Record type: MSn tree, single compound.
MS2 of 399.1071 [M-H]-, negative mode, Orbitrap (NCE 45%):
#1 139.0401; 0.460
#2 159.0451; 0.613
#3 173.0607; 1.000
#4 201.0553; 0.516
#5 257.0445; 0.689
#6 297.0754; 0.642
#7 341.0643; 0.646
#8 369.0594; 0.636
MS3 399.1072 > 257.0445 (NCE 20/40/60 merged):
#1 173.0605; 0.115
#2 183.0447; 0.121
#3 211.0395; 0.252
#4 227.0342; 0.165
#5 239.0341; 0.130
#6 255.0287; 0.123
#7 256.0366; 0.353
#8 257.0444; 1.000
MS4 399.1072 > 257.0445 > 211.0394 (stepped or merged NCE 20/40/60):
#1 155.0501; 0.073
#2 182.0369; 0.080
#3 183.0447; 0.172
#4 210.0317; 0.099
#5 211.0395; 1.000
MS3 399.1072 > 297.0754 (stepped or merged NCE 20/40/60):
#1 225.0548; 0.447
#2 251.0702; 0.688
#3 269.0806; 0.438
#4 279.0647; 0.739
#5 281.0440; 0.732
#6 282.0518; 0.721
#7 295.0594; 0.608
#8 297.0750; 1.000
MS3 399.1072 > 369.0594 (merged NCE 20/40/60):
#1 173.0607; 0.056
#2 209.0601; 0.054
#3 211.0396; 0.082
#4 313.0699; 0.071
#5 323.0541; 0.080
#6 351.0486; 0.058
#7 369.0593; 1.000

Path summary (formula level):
C21H19O8- -(C7H10O3)-> C14H9O5- -(CH2O2)-> C13H7O3-
C21H19O8- -(C4H6O3)-> C17H13O5-
C21H19O8- -(C2H6)-> C19H13O8-
Formula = C21H20O8
Np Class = Shikimates and Phenylpropanoids; Lignans
Smiles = COc1cc(C2c3cc4c(c(O)c3CC3COC(=O)C32)OCO4)cc(OC)c1O
Name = 4-hydroxy-9-(4-hydroxy-3,5-dimethoxy-phenyl)-5a,6,8a,9-tetrahydro-5H-isobenzofuro[6,5-f][1,3]benzodioxol-8-one
Main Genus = Podophyllum
